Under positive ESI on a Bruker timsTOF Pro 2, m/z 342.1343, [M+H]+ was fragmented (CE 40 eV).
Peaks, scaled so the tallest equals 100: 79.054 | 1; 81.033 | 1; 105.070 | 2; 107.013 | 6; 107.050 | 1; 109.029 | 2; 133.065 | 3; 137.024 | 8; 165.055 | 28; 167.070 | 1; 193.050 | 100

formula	C19H19NO5
smiles	COc1cc(C(=O)NCC2Cc3ccccc3O2)cc2c1OCCO2
name	N-[(2,3-dihydro-1-benzofuran-2-yl)methyl]-8-methoxy-2,3-dihydro-1,4-benzodioxine-6-carboxamide
